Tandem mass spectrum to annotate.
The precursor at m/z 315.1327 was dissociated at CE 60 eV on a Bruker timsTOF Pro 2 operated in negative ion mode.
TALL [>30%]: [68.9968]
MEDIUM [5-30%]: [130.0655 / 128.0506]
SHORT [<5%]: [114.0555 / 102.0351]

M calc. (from [M-H]-): 315.1327 + 1.0073 = 316.1400 Da
Considering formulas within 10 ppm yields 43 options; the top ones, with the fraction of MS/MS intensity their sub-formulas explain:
C15H19F3N2O2 +0.4 ppm, 100%
C13H16N8O2 +1.1 ppm, 100%
C17H20N2O4 -7.4 ppm, 100%
C11H15F3N8 +8.9 ppm, 100%
Equally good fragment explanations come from C15H19F3N2O2 and C13H16N8O2. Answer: C15H19F3N2O2, with +0.4 ppm error and RDBE 6.
Sub-formulas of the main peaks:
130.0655 C9H8N-, loss of C6H10F3NO2
128.0506 C9H6N-, loss of C6H12F3NO2
114.0555 C5H8NO2-, loss of C10H10F3N
68.9968 CF3-, loss of C14H18N2O2
Fragment-to-structure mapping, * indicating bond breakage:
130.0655 *NC1(*)CCc2ccccc21
128.0506 *NC1(*)CCc2ccccc21
114.0555 *C(=O)NC(CC)CO
68.9968 *C(F)(F)F
Final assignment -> 3-[(2R)-1-hydroxybutan-2-yl]-1-[1-(trifluoromethyl)-2,3-dihydro-1H-inden-1-yl]urea, C15H19F3N2O2, CCC(CO)NC(=O)NC1(C(F)(F)F)CCc2ccccc21
